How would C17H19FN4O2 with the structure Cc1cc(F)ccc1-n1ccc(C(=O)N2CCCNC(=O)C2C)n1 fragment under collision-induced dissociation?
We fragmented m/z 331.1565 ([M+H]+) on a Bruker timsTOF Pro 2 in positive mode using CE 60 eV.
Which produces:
74.060/3 84.081/25 101.039/3
109.045/9 121.045/4 128.050/5
133.033/2 135.049/16 146.041/10
148.057/30 155.061/5 160.044/59
162.071/3 173.052/6 174.060/6
175.067/11 201.072/5 202.078/32
203.062/100 243.105/3
